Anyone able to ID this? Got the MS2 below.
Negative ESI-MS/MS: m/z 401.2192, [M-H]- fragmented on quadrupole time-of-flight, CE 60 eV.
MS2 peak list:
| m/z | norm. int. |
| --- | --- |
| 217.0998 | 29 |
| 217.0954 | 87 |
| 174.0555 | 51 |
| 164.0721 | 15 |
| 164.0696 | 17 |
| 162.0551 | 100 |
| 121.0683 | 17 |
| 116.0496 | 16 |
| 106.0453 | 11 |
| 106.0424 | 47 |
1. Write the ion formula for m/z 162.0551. C9H8NO2-
2. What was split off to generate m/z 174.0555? C11H21N3O2
3. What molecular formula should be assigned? C21H30N4O4
4. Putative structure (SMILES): CCCN1CC(NC(=O)N2CCN(C(=O)c3ccc(C)c(OC)c3)CC2)CC1=O
